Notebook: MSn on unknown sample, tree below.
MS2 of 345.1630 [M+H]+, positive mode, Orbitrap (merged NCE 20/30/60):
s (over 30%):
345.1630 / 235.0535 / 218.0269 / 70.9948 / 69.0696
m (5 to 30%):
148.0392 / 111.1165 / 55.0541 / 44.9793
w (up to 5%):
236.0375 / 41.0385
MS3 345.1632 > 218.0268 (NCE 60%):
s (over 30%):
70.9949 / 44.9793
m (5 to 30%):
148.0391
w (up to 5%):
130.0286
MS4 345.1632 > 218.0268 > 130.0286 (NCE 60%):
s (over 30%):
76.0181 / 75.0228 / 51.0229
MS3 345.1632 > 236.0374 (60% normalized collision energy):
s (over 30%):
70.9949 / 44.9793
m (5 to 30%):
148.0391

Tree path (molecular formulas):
C19H25N2O2S+ -(C8H17N)-> C11H8NO2S+
Question: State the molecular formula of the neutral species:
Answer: C19H24N2O2S
Question: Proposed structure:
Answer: CC1(C)CCCCC1NCc1csc(-c2cccc(C(=O)O)c2)n1
Question: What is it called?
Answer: 3-(4-{[(2,2-dimethylcyclohexyl)amino]methyl}-1,3-thiazol-2-yl)benzoic acid
